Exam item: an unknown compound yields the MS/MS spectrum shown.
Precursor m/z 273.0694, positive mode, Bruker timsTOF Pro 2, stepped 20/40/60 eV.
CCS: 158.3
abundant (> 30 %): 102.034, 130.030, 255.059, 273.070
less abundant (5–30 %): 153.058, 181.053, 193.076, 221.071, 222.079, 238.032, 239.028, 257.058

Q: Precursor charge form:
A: [M+H]+
Q: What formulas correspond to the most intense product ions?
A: 255.059 C14H11N2OS+; 239.028 C13H7N2OS+; 238.032 C14H8NOS+; 130.030 C8H4NO+
Q: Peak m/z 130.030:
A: C8H4NO+
Q: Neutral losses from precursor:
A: H2O (water) to 255.059
Q: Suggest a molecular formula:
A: C14H12N2O2S
Q: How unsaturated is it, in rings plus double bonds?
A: 10
Q: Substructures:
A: alcohol; benzene ring; thiophene
Q: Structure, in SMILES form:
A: O=c1c2ccccc2c(-c2cccs2)nn1CCO
